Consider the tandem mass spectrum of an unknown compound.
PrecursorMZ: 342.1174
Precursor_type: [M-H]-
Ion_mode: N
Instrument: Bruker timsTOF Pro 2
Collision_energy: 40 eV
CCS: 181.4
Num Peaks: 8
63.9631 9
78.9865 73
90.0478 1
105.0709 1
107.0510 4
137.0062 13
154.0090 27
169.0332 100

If [M-H]- is correct, the neutral compound is 342.1174 + 1.0073 = 343.1247 Da.
10 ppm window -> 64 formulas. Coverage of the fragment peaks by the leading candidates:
C10H23FN5O3PS +1.0 ppm, 100%
C19H21NO3S +1.3 ppm, 100%
C13H22N5O2PS +4.4 ppm, 100%
C12H18FN7O2S +5.8 ppm, 100%
Rather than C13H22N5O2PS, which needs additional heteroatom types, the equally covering C19H21NO3S is selected (+1.3 ppm, RDBE 10).
Candidate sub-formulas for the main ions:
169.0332 C8H9O2S-, loss of C11H11NO
154.0090 C7H6O2S-, loss of C12H14NO
137.0062 C7H5OS-, loss of C12H15NO2
78.9865 CH3O2S-, loss of C18H17NO
63.9631 O2S-, loss of C19H20NO
Output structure Cc1ccccc1S(=O)(=O)CC(=O)NC(c1ccccc1)C1CC1, formula C19H21NO3S.
